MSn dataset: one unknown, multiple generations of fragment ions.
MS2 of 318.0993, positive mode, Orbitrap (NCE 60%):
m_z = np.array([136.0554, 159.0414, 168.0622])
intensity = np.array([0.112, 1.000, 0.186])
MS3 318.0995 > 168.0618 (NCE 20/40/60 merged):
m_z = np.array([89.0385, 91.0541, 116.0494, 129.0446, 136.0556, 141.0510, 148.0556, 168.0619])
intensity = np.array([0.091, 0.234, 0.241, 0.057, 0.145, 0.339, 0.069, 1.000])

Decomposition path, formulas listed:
C12H15F3N5S+ -(C3H7FN4S)-> C9H8F2N+
Q: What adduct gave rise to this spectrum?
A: [M+H]+
Q: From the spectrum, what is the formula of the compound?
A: C12H14F3N5S
Q: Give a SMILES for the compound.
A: Cn1nnnc1SCCNCc1ccccc1C(F)(F)F
